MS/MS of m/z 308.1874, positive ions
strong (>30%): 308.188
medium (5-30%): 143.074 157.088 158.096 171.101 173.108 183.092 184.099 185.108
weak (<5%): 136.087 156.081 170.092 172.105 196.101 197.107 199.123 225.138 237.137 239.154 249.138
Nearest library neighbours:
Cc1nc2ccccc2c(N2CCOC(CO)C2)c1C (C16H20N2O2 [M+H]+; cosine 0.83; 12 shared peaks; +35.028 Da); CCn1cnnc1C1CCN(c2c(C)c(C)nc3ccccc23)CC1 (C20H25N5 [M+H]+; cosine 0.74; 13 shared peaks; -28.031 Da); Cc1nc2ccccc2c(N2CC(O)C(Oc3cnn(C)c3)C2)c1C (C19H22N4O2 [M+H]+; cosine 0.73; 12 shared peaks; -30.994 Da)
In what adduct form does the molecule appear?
[M+H]+
Monoisotopic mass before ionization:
307.1797
Formula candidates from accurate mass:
C18H21N5 (+1.4 ppm), C10H22F5N5 (+1.9 ppm), C15H27F2NOS (+6.5 ppm), C14H27ClFN3O (-8.3 ppm); 16 CHNOPSFCl formulas within 10 ppm
What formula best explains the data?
C18H21N5
Assign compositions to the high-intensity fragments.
197.107 C13H13N2+, 185.108 C12H13N2+, 184.099 C12H12N2+, 183.092 C12H11N2+, 173.108 C11H13N2+, 158.096 C11H12N+, 157.088 C11H11N+, 143.074 C10H9N+
Predicted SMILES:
Cc1nc2ccccc2c(N2CCC(c3nnc[nH]3)CC2)c1C
Which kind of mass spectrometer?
Bruker timsTOF Pro 2
Which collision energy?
stepped 20/40/60 eV
Collision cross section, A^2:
175.0
